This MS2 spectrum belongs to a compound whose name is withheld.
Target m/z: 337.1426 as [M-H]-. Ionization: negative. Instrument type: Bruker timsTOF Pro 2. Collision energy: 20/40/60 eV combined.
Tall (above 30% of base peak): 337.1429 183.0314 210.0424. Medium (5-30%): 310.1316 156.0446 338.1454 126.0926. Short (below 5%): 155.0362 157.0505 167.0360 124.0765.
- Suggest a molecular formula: C17H18N6O2
- Which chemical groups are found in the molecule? alcohol, nitrile, urea, pyridine, pyrrolidine, pyrazole
- What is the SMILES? N#Cc1cccnc1-n1cc(NC(=O)N2CCC3CCC(O)C32)cn1
